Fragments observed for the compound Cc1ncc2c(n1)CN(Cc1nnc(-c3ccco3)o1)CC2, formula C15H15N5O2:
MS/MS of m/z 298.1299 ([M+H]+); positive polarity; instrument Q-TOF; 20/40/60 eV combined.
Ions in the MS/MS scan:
92.050	6
107.061	10
121.077	11
133.077	19
134.073	18
148.087	39
149.096	96
162.103	100
